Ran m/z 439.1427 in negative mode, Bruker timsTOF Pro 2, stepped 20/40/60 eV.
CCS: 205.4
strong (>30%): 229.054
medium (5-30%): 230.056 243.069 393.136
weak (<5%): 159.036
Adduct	[M+HCOO]-
Neutral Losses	CH2O2 (formic acid from the adduct) to 393.136
Formula	C21H19FN4O3
Smiles	O=c1c2cnn(-c3ccc(F)cc3)c2ncn1CC(O)COCc1ccccc1
Name	5-[3-(benzyloxy)-2-hydroxypropyl]-1-(4-fluorophenyl)-1H,4H,5H-pyrazolo[3,4-d]pyrimidin-4-one
